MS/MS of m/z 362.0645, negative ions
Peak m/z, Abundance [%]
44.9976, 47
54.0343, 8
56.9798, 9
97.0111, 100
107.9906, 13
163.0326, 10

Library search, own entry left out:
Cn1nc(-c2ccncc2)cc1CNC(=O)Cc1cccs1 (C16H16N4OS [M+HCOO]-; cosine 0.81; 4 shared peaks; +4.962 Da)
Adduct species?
[M+HCOO]-
Formula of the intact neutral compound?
C15H15N3OS2
Which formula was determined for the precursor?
C16H16N3O3S2-
Fragmentation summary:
97.0111 C5H5S-
Seeing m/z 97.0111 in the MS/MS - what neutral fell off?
C11H11N3O3S
Structure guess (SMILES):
c1c(C)csc1C(=O)NCc1cc(-c2cccs2)nn1C
Instrument:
Orbitrap ID-X
Which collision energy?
NCE 60%
